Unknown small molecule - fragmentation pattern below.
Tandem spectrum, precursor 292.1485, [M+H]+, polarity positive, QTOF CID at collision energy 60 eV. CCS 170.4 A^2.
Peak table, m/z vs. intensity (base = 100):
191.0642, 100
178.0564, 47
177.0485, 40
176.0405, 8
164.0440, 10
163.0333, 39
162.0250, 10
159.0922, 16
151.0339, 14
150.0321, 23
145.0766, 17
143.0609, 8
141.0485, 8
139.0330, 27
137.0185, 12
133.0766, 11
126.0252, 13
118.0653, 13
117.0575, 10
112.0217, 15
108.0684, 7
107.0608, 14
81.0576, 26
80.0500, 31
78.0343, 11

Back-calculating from [M+H]+, 292.1485 - 1.0073 yields a neutral mass of 291.1412 Da.
21 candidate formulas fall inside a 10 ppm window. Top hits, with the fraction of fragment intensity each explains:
C15H21N3OS +2.4 ppm, 89%
C14H23ClFNO2 +3.7 ppm, 70%
C8H18FN9S +7.7 ppm, 82%
Top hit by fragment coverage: C15H21N3OS [+2.4 ppm, RDBE 7]
Formulas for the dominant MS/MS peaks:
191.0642 C10H11N2S+, loss of C5H11NO
178.0564 C9H10N2S+, loss of C6H12NO
177.0485 C9H9N2S+, loss of C6H13NO
163.0333 C8H7N2S+, loss of C7H15NO
139.0330 C6H7N2S+, loss of C9H15NO
81.0576 C5H7N+, loss of C10H15N2OS
80.0500 C5H6N+, loss of C10H16N2OS
Suggested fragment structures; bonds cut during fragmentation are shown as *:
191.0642 *CCc1csc2nc(C3CC3)cn12
178.0564 *Cc1csc2nc(C3CC3)cn12
177.0485 *Cc1csc2nc(C3CC3)cn12
163.0333 *c1csc2nc(C3CC3)cn12
Confirmed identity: N-(butan-2-yl)-3-{6-cyclopropylimidazo[2,1-b][1,3]thiazol-3-yl}propanamide, C15H21N3OS, CCC(C)NC(=O)CCc1csc2nc(C3CC3)cn12
